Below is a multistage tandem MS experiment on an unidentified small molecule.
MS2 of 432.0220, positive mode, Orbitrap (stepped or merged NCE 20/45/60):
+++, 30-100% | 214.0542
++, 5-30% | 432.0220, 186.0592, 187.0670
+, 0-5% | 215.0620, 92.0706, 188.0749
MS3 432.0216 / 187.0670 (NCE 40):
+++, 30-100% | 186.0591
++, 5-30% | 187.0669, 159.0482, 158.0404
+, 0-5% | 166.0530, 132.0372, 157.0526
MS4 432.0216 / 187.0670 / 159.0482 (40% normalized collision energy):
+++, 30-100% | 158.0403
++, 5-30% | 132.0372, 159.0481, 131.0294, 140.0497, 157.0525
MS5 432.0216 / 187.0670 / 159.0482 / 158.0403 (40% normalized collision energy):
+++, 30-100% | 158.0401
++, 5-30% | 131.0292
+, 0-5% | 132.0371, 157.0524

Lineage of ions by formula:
C15H16FIN3O3+, minus C4H8INO3 gives C11H8FN2+, minus CH2N gives C10H6FN+, minus H gives C10H5FN+
Question: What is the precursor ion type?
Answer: [M+H]+
Question: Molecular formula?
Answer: C15H15FIN3O3
Question: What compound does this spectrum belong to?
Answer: Pimasertib
Question: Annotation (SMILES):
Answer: O=C(NCC(O)CO)c1ccncc1Nc1ccc(I)cc1F
